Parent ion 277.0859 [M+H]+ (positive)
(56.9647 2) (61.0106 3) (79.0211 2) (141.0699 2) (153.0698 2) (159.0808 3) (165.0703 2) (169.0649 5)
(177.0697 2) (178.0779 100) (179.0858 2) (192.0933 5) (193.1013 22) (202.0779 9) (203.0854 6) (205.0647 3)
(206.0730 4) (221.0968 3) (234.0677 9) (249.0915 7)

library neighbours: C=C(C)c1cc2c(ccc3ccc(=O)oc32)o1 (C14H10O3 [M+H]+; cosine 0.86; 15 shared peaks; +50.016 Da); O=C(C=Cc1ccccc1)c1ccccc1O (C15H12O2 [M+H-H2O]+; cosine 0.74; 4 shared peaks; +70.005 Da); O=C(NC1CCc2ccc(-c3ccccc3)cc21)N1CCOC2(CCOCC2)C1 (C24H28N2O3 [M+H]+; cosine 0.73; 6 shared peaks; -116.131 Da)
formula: C18H12O3
class: Lipids and lipid-like molecules > Prenol lipids > Diterpenoids
groups: ketone, benzene ring, furan
smiles: Cc1coc2c1C(=O)C(=O)c1c-2ccc2c(C)cccc12
name: Tanshinone I
main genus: Salvia
instrument: Orbitrap ID-X
collision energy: 60% (normalized)
